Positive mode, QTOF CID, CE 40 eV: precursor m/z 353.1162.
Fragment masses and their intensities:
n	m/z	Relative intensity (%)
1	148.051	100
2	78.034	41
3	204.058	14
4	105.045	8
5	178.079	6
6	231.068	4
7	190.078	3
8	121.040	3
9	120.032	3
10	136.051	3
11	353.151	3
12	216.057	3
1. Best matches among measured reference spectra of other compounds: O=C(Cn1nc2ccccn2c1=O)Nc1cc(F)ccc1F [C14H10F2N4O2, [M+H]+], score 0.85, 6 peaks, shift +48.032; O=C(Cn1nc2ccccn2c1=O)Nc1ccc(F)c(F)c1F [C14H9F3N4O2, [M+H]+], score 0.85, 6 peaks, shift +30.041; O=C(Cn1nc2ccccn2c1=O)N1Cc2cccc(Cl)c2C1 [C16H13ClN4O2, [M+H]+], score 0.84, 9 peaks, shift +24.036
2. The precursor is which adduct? [M+H]+
3. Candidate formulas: C15H22ClFO6 (+0.1 ppm), C11H21ClN6O3S (+1.4 ppm), C17H13FN6O2 (+1.5 ppm), C14H14F2N6O3 (-1.8 ppm), C10H18F2N8S2 (+7.2 ppm); 100 CHNOPSFCl formulas within 10 ppm
4. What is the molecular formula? C17H13FN6O2
5. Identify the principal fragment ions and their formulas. 204.058 C10H7FN3O+; 190.078 C10H9FN3+; 178.079 C9H9FN3+; 148.051 C7H6N3O+
6. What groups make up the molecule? amide, benzene ring, pyridine, pyrazole, aryl fluoride
7. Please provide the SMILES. O=C(Cn1nc2ccccn2c1=O)Nc1ccc(-n2cccn2)c(F)c1
